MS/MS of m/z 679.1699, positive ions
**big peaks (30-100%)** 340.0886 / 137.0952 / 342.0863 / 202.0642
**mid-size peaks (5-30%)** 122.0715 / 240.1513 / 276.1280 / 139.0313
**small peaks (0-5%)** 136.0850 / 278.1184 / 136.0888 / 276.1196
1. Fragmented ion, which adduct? [2M+H]+
2. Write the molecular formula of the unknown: C15H18ClN3O2S
3. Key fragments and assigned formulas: 202.0642 C7H12N3O2S+; 139.0313 C8H8Cl+; 136.0850 C7H10N3+; 122.0715 C6H8N3+
4. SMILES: Cc1nnc(CS(=O)(=O)C(C)c2ccccc2Cl)n1C1CC1
5. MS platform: Bruker timsTOF Pro 2
6. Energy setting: stepped 20/40/60 eV
7. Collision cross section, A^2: 246.3
